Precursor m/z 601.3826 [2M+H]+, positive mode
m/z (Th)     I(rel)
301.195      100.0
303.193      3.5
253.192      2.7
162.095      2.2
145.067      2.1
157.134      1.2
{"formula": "C15H28N2O2S", "smiles": "CSC1(CNC(=O)NCC2(C)CCCC2)CCOCC1", "instrument": "Bruker timsTOF Pro 2", "collision_energy": "20 eV", "ccs": "258.2"}
